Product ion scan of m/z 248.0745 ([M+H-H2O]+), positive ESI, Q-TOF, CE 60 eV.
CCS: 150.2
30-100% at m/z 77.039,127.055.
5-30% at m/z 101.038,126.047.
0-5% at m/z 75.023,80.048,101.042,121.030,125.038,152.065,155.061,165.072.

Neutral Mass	265.0773
Precursor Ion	C13H14NO2S+
Diagnostic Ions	77.039 = phenyl
Formula	C13H15NO3S
Rdbe	7
Smiles	CC(O)CNS(=O)(=O)c1ccc2ccccc2c1
